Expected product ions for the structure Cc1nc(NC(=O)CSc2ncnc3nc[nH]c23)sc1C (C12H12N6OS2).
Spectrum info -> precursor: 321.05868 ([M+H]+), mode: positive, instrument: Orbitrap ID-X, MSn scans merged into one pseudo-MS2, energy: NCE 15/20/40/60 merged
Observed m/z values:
#m/z;Int.
92.02418;0.10
119.03510;0.59
121.05077;0.07
125.00409;0.06
129.04794;0.21
138.01197;0.08
165.02290;0.71
193.01776;1.00
